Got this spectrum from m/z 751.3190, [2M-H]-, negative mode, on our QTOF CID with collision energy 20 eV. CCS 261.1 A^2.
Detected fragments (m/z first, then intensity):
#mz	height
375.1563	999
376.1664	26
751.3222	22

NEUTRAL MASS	376.1634
FORMULA	C19H24N2O6
FRAGMENTS	375.1563 C19H23N2O6-
